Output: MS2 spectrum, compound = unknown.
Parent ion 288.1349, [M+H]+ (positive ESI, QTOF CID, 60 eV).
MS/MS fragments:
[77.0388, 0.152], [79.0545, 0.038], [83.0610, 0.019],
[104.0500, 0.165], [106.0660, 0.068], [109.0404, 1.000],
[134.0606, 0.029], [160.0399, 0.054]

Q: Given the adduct [M+H]+, what is the neutral mass? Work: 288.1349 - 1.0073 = 287.1276 Da.
Considering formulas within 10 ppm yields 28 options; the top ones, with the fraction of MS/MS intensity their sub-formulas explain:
C8H17N9OS -0.2 ppm, 96%
C12H18FN3O4 -1.8 ppm, 96%
C15H17N3O3 +2.2 ppm, 100%
C10H18ClN7O +5.2 ppm, 100%
C8H14FN9O2 +7.6 ppm, 100%
Tied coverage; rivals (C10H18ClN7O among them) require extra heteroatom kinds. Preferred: C15H17N3O3, +2.2 ppm, RDBE 9.
Can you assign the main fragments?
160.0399 C9H6NO2+, loss of C6H12N2O
109.0404 C5H5N2O+, loss of C10H13NO2
106.0660 C7H8N+, loss of C8H10N2O3
104.0500 C7H6N+, loss of C8H12N2O3
79.0545 C6H7+, loss of C9H11N3O3
77.0388 C6H5+, loss of C9H13N3O3; phenyl
Verdict: CCn1nc(C)cc1C(=O)Nc1ccc(C)cc1C(=O)O (formula C15H17N3O3).
